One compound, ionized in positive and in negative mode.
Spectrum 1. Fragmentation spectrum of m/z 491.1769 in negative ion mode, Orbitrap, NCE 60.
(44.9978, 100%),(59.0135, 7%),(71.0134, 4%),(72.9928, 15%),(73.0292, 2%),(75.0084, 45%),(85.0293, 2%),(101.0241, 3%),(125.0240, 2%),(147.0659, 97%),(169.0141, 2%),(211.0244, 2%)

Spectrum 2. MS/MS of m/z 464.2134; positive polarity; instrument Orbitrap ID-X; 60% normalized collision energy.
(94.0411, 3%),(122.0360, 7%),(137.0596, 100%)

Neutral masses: 446.1787 from 491.1769 as [M+HCOO]-; 446.1796 from 464.2134 as [M+NH4]+.
1. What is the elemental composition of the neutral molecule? C20H30O11
2. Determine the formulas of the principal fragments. from the [M+HCOO]- precursor, 147.0659 C6H11O4-, 75.0084 C2H3O3-, 72.9928 C2HO3-, 59.0135 C2H3O2-, 44.9978 CHO2-
3. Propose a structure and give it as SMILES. O(Cc1ccc(OC2OC(CO)C(O)C(O)C2O)c(OC)c1)C(=O)C(O)C(C)(O)CC
